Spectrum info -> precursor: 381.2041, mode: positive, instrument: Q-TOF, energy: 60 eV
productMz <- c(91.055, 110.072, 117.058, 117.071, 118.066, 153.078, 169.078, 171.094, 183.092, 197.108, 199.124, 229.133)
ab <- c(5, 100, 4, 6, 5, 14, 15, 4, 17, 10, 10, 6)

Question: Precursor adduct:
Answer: [M+H]+
Question: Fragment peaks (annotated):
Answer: 183.092 C12H11N2+; 169.078 C11H9N2+; 110.072 C5H8N3+
Question: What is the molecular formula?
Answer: C20H24N6O2
Question: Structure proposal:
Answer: Cc1nc(CCNC(=O)C2CCOC2c2ccnn2-c2ccccc2C)n[nH]1
